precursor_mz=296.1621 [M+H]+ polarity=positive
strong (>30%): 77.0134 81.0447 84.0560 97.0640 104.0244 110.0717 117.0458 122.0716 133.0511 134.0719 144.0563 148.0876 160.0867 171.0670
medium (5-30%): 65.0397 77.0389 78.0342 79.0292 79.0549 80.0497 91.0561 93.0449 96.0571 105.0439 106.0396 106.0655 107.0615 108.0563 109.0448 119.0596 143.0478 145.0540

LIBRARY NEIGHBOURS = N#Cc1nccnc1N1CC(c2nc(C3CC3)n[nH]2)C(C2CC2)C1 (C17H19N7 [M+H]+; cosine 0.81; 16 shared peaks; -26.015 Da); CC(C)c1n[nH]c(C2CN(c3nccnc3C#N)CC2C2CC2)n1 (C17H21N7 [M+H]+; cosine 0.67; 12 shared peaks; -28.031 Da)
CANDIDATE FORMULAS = C15H17N7 (+0.9 ppm), C9H19F2N7O2 (-6.8 ppm), C19H21NO2 (-8.1 ppm), C8H22N7O3P (+9.0 ppm), C11H23ClFN5O (-9.1 ppm); 20 CHNOPSFCl formulas within 10 ppm
FORMULA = C15H17N7
SMILES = Cc1n[nH]c(C2CN(c3ccnc(C#N)n3)CC2C2CC2)n1
INSTRUMENT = Bruker timsTOF Pro 2
COLLISION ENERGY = 60 eV
CCS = 167.8
